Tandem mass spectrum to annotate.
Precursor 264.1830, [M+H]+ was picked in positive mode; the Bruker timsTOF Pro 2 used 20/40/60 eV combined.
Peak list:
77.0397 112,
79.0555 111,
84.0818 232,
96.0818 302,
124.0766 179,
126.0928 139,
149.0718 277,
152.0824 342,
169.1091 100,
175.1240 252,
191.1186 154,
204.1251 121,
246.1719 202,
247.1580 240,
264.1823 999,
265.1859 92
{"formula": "C13H21N5O", "smiles": "CCc1c(C(=O)N2CC3CCC3(N)C2)nnn1CC"}
